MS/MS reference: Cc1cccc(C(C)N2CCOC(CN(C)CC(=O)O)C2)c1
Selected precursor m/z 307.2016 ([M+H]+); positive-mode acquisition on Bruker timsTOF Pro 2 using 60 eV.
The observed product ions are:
peak_mz | height (%) | assignment
----- | ----- | -----
91.0549 | 100.0 | C7H7+
119.0860 | 70.0 | C9H11+
117.0703 | 51.8 | C9H9+
103.0549 | 26.6 | C8H7+
104.0623 | 24.3 | C8H8+
77.0392 | 20.8 | C6H5+
115.0547 | 15.6 | C9H7+
93.0704 | 10.1 | C7H9+
79.0546 | 5.8 | C6H7+
74.0610 | 5.4 | C3H8NO+
102.0529 | 3.4 | 
